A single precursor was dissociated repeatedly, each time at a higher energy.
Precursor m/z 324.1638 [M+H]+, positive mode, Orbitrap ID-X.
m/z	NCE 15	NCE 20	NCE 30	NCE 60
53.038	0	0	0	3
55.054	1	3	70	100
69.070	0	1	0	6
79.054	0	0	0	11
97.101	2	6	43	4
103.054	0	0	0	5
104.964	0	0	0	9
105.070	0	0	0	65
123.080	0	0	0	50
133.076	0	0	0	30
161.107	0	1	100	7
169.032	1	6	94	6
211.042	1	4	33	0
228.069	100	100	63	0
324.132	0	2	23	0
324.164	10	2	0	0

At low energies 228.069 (C10H14NO3S+) dominates the spectrum; 55.054 (C4H7+) does so at high energies.
FRAGMENTS	228.069 C10H14NO3S+, 211.042 C10H11O3S+, 169.032 C8H9O2S+, 123.080 C8H11O+, 105.070 C8H9+, 97.101 C7H13+, 79.054 C6H7+, 55.054 C4H7+
FORMULA	C17H25NO3S
SMILES	Cc1ccc(S(=O)(=O)CC(=O)NC2CCCCCC2)cc1C
